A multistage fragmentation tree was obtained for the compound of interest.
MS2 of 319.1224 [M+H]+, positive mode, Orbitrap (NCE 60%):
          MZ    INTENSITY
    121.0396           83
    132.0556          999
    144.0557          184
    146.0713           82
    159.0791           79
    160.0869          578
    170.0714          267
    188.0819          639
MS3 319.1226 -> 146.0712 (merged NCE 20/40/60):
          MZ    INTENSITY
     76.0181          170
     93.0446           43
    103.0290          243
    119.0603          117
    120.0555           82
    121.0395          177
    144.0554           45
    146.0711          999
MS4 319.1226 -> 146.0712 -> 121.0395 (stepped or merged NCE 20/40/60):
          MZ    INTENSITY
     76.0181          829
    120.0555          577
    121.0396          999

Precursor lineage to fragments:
C15H19N4O2S+ -(C7H11NO2S)-> C8H8N3+
Q: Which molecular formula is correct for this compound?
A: C15H18N4O2S
Q: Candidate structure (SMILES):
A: N#Cc1cccc(N2CCOC(C(=O)N3CCSCC3)C2)n1
